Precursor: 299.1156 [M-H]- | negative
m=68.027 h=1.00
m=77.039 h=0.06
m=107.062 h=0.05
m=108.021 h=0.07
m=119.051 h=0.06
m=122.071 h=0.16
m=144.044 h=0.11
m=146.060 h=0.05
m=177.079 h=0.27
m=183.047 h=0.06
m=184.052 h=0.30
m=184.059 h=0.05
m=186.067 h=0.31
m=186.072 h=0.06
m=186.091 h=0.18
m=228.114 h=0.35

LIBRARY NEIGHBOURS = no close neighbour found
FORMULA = C15H16N4O3
FRAGMENTS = 186.072 C12H10O2-, 183.047 C12H7O2-, 177.079 C8H9N4O-, 77.039 C6H5-, 68.027 C2H2N3-
RDBE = 10
GROUPS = carboxylic acid; amide; benzene ring; pyrrolidine
NAME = 3-{2-[(1H-1,2,4-triazol-1-yl)methyl]pyrrolidine-1-carbonyl}benzoic acid
SMILES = O=C(O)c1cccc(C(=O)N2CCCC2Cn2cncn2)c1
INSTRUMENT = Bruker timsTOF Pro 2
COLLISION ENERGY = 40 eV
CCS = 170.9
